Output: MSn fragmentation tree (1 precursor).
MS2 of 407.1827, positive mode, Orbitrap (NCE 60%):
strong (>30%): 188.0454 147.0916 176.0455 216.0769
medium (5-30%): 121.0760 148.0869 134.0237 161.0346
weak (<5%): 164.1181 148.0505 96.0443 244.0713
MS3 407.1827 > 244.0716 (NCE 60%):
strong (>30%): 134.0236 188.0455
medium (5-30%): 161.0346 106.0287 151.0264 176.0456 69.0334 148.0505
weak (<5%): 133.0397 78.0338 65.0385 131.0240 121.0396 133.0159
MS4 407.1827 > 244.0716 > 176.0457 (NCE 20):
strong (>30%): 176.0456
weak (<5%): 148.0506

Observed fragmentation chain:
C21H23N6O3+ -(C9H13N3)-> C12H10N3O3+ -(C4H4O)-> C8H6N3O2+
{"adduct": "[M+H]+", "formula": "C21H22N6O3", "smiles": "O=C(CCCn1ncn2c(cc3occc32)c1=O)N1CCN(c2ccccn2)CC1", "name": "7-{4-OXO-4-[4-(2-PYRIDYL)PIPERAZINO]BUTYL}FURO[2',3':4,5]PYRROLO[1,2-D][1,2,4]TRIAZIN-8(7H)-ONE"}
